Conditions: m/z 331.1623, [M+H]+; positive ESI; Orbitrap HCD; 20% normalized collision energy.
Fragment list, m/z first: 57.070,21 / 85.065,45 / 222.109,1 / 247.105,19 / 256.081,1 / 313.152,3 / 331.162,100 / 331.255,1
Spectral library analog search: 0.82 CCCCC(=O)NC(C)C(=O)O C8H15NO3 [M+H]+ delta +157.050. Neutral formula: C16H21F3N2O2. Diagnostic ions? 57.070 = butyl cation. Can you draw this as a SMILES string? CC(C)CC(=O)Nc1cc(C(F)(F)F)ccc1N1CCOCC1.
